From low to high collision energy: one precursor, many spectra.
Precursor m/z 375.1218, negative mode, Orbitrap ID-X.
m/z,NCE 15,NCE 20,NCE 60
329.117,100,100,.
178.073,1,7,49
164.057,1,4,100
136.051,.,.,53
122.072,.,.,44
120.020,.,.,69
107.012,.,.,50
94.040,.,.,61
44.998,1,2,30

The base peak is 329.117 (C15H14FN6O2-) when the collision energy is low and 164.057 (C6H6N5O-) when it is high.
- Anyone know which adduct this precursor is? [M+HCOO]-
- Product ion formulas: 329.117 C15H14FN6O2-; 178.073 C7H8N5O-; 164.057 C6H6N5O-
- Suggest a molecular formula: C15H15FN6O2
- Resolved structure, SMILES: CCn1nnc2c(=O)n(CC(=O)NCc3ccc(F)cc3)cnc21
